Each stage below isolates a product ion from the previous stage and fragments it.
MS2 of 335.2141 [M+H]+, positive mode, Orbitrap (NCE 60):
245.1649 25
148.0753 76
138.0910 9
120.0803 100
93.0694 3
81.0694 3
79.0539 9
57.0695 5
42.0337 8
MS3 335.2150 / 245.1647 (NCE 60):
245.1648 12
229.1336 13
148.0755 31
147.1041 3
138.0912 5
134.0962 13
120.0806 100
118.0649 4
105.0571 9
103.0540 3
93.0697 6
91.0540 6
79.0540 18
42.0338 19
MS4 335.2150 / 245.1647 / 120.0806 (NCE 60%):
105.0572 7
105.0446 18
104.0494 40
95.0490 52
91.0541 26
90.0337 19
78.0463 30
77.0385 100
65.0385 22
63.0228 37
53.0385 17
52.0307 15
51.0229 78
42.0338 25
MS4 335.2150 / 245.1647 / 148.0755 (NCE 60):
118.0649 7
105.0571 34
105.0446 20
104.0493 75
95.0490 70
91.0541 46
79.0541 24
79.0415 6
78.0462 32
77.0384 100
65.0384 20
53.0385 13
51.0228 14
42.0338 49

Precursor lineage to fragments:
C19H31N2OS+, minus C4H10S gives C15H21N2O+, minus C7H11NO gives C8H10N+
C19H31N2OS+, minus C4H10S gives C15H21N2O+, minus C6H11N gives C9H10NO+
Q: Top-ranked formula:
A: C19H30N2OS
Q: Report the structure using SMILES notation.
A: CN(C)c1cccc(C(=O)N2CCCCC2CSC(C)(C)C)c1
